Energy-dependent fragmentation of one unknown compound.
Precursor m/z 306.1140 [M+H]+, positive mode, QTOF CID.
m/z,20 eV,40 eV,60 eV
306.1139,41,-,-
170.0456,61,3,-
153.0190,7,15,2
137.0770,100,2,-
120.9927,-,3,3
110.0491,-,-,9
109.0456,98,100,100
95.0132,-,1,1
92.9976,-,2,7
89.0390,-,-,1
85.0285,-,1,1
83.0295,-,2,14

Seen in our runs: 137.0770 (C9H10F+) tops the low-energy scan, 109.0456 (C7H6F+) tops the high-energy scan.
fragments	170.0456 C7H8NO4+, 153.0190 C7H5O4+, 137.0770 C9H10F+, 109.0456 C7H6F+
formula	C16H16FNO4
smiles	COC(=O)c1coc(C(=O)NC(C)Cc2ccc(F)cc2)c1
